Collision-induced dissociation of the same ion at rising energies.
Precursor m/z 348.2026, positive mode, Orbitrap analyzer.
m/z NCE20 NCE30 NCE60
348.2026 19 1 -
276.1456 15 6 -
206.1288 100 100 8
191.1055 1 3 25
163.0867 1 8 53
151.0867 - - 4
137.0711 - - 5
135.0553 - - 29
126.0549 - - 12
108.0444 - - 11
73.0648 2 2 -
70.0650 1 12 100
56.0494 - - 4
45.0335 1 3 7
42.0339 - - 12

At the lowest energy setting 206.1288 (C11H16N3O+) is the base peak; at the highest, 70.0650 (C4H8N+) is.
Precursor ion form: [M+H]+
Assigned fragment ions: 276.1456 C13H18N5O2+; 206.1288 C11H16N3O+; 163.0867 C9H11N2O+; 135.0553 C7H7N2O+; 126.0549 C6H8NO2+; 108.0444 C6H6NO+; 70.0650 C4H8N+; 42.0339 C2H4N+
Neutral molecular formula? C17H25N5O3
Annotated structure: CCOC(C)c1noc(CN2CCN(c3cncc(OC)c3)CC2)n1
